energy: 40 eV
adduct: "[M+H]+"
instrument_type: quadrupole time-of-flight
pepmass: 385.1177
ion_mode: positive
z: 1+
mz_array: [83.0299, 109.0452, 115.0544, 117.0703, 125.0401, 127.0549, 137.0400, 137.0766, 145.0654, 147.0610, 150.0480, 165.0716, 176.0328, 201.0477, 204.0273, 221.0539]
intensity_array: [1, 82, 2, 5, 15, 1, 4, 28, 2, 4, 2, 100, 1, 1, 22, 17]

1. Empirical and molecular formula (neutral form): C18H16F4N2O3
2. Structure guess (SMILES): O=C(NC1CCCOc2ccc(F)cc21)c1ccc(OCC(F)(F)F)nc1
3. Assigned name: N-(7-fluoro-2,3,4,5-tetrahydro-1-benzoxepin-5-yl)-6-(2,2,2-trifluoroethoxy)pyridine-3-carboxamide
